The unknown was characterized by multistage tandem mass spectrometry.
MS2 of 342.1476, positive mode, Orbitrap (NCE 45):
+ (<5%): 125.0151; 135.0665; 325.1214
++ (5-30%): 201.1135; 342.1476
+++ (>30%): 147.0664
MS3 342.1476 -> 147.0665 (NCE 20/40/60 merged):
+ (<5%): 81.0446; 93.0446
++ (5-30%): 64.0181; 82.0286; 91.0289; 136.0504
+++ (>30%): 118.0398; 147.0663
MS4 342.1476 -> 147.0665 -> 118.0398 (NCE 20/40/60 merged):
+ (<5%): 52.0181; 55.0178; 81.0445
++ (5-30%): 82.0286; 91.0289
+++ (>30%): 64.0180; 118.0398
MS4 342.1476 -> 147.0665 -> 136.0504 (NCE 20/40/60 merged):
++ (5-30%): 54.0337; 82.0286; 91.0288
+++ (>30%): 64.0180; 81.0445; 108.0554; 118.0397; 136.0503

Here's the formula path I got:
C18H21ClN5+ -(C11H14ClN)-> C7H7N4+ -(CH3N)-> C6H4N3+
{"adduct": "[M+H]+", "formula": "C18H20ClN5", "smiles": "NC1(Cc2ccc(Cl)cc2)CCN(c2ncnc3[nH]ccc23)CC1"}
